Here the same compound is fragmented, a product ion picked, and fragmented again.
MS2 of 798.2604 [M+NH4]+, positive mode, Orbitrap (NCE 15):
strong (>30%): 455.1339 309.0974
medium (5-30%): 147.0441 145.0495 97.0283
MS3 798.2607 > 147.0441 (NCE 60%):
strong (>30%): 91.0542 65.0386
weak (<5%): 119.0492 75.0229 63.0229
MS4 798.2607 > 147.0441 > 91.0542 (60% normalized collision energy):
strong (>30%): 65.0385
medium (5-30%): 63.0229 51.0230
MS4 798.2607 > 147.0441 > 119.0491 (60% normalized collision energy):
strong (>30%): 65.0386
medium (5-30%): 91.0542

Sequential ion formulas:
C39H44NO17+ -(C30H37NO15)-> C9H7O2+ -(C2O2)-> C7H7+
C39H44NO17+ -(C30H37NO15)-> C9H7O2+ -(CO)-> C8H7O+
1. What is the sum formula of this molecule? C39H40O17
2. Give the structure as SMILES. O=C(C=Cc1ccc(O)cc1)OCC1OC(OC2(CO)OC(CO)C(OC(=O)C=Cc3ccc(O)cc3)C2O)C(OC(=O)C=Cc2ccc(O)cc2)C(O)C1O
3. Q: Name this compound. Myricadenin A
